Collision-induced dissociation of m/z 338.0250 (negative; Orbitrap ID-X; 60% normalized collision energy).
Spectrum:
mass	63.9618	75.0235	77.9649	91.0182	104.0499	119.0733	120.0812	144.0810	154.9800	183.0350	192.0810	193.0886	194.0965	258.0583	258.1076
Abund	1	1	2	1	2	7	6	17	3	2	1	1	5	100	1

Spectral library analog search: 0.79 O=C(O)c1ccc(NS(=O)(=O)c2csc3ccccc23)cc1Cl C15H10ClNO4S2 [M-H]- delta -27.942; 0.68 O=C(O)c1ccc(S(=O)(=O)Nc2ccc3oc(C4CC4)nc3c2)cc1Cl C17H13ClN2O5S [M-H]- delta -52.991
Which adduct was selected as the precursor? [M-H]-
Molecular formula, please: C15H14ClNO4S
Interpreted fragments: 258.0583 C14H12NO2S-; 154.9800 C6H3O3S-; 120.0812 C8H10N-; 119.0733 C8H9N-
SMILES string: Cc1ccc(NS(=O)(=O)c2ccc(Cl)c(C(=O)O)c2)cc1C
